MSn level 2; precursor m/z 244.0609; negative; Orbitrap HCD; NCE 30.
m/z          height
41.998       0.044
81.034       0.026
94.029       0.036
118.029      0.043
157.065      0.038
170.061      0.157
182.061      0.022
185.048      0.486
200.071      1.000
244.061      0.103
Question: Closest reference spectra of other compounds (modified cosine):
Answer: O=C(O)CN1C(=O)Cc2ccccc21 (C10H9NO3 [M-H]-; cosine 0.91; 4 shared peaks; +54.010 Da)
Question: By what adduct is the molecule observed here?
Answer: [M-H]-
Question: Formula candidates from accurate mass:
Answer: C7H12N5O3P (+1.6 ppm), C13H11NO4 (-2.6 ppm), C8H11F4NO3 (+2.7 ppm), C14H12FNS (+3.0 ppm), C5H13ClFN5O3 (-3.7 ppm); 7 CHNOPSFCl formulas within 5 ppm
Question: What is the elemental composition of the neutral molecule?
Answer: C13H11NO4
Question: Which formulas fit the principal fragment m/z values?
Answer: 200.071 C12H10NO2-; 185.048 C11H7NO2-; 170.061 C11H8NO-; 94.029 C5H4NO-; 41.998 CNO-
Question: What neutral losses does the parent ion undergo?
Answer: CO2 (carbon dioxide) to 200.071
Question: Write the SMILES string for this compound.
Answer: COc1ccccc1-c1ccc(C(=O)O)c(=O)[nH]1
